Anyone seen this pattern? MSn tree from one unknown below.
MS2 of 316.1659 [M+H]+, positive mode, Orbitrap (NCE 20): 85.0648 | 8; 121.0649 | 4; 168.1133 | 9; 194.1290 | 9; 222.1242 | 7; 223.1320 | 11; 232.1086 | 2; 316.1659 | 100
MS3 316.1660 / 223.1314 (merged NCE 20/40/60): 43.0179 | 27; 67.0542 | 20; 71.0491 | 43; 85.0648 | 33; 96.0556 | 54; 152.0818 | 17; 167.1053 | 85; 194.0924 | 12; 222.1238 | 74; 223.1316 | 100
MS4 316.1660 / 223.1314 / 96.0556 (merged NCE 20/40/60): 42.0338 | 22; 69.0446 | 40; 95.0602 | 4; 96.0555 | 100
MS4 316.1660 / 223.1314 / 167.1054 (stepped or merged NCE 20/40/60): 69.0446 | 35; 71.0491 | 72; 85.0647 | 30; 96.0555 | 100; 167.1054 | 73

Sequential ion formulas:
C17H22N3O3+, minus C6H5O gives C11H17N3O2+, minus C7H11O2 gives C4H6N3+
C17H22N3O3+, minus C6H5O gives C11H17N3O2+, minus C3H4O gives C8H13N3O+
FORMULA: C17H21N3O3
SMILES: CC(Oc1ccccc1)C(=O)Nc1cnn(CC2CCCO2)c1
